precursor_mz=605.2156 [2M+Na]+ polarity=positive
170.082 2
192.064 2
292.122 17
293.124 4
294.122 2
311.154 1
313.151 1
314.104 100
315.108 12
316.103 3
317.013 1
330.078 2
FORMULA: C12H21NO5S
FRAGMENTS: 314.104 C12H21NNaO5S+
GROUPS: carboxylic acid, amide, sulfone, pyrrolidine
SMILES: C1CC(C(=O)O)CN1C(=O)CCS(=O)(=O)CC(C)C
INSTRUMENT: Bruker timsTOF Pro 2
COLLISION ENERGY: 20/40/60 eV combined
CCS: 225.0
